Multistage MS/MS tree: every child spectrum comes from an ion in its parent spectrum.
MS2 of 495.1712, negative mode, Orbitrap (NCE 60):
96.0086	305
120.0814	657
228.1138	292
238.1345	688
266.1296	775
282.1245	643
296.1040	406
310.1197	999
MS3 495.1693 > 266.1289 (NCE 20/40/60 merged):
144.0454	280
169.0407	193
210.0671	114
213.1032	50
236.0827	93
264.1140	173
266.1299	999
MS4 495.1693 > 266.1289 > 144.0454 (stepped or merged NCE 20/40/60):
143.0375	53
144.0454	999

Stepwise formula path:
C25H27N4O5S- -(C9H11NO4S)-> C16H16N3O- -(C7H10N2)-> C9H6NO-
{"adduct": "[M-H]-", "formula": "C25H28N4O5S", "smiles": "CCCc1nn2c(c1-c1ccc(OC)c(S(=O)(=O)Nc3ccc(CC)cc3)c1)NC(=O)CCC2=O"}
